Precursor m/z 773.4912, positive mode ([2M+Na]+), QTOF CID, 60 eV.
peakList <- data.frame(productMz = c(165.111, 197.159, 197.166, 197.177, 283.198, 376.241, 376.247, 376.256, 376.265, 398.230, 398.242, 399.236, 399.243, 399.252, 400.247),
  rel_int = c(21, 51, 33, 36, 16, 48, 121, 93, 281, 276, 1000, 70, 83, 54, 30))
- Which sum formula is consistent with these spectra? C21H33N3O3
- Predicted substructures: amide, methoxy, tertiary amine, benzene ring, morpholine
- Predicted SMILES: CN(C)C1CCC2C(C1)OCCN2CC(=O)NCCc1ccccc1OC
